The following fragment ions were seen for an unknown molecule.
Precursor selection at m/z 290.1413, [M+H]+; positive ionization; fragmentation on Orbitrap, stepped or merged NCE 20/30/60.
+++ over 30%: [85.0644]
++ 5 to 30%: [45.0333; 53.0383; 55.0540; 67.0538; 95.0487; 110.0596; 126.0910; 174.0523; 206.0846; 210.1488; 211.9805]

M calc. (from [M+H]+): 290.1413 - 1.0073 = 289.1340 Da
Mass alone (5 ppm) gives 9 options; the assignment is C13H23NO4S, error -2.6 ppm, RDBE 3.
Fragment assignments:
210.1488 C12H20NO2+, loss of CH4O2S
206.0846 C8H16NO3S+, loss of C5H8O
126.0910 C7H12NO+, loss of C6H12O3S
110.0596 C6H8NO+, loss of C7H16O3S
95.0487 C6H7O+, loss of C7H17NO3S
85.0644 C5H9O+, loss of C8H15NO3S
67.0538 C5H7+, loss of C8H17NO4S
55.0540 C4H7+, loss of C9H17NO4S
45.0333 C2H5O+, loss of C11H19NO3S
The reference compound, COC1CC(N(C)C(=O)C2(S(C)(=O)=O)CCCC2)C1, has the formula C13H23NO4S.
